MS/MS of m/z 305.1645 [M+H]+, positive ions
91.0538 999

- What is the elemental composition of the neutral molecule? C20H20N2O
- SMILES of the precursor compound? Cc1cc(NCc2ccccc2)cc(=O)n1Cc1ccccc1
- Instrument: Orbitrap ID-X
- Energy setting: NCE 45%
